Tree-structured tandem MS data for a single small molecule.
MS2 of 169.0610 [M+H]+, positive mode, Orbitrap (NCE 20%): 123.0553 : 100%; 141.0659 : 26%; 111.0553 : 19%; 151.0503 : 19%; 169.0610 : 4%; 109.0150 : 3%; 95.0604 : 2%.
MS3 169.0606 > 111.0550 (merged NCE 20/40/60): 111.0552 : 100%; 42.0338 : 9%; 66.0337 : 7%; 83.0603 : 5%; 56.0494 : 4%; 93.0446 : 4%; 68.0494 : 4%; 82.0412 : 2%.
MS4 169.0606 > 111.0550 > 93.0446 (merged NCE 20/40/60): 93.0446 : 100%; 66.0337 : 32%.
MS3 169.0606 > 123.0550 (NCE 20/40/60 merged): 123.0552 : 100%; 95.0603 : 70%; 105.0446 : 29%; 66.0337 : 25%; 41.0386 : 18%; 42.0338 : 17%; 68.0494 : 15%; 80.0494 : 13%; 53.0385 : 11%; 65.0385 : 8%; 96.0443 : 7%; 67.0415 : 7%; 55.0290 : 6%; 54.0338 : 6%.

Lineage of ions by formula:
C7H9N2O3+ -(C2H2O2)-> C5H7N2O+ -(H2O)-> C5H5N2+
C7H9N2O3+ -(CH2O2)-> C6H7N2O+
{"formula": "C7H8N2O3", "smiles": "Cc1ccc(=O)n(CC(=O)O)n1"}
